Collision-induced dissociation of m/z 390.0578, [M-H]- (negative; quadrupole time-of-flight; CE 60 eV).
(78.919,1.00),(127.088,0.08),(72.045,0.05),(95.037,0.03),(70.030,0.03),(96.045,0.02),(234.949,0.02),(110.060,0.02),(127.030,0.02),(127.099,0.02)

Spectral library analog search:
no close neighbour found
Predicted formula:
C16H18BrN5O2
Write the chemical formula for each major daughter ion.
127.088 C6H11N2O-; 78.919 Br-; 72.045 C3H6NO-
Functional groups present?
amide; urea; benzene ring; pyrazole; aryl bromide
Record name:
(1s,3s)-3-({[1-(2-bromophenyl)-1H-pyrazol-4-yl]carbamoyl}(methyl)amino)cyclobutane-1-carboxamide
SMILES:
CN(C(=O)Nc1cnn(-c2ccccc2Br)c1)C1CC(C(N)=O)C1
